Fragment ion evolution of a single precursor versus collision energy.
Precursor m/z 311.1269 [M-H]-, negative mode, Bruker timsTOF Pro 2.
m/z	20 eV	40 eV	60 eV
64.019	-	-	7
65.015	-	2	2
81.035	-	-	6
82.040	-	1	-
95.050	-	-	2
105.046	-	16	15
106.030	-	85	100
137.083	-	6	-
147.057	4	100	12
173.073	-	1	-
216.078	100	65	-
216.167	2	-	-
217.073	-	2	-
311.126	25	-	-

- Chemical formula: C15H16N6O2
- Which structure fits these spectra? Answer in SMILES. Cc1ccc(-c2cc(C(=O)N3CCn4c(C)nnc4C3)[nH]n2)o1
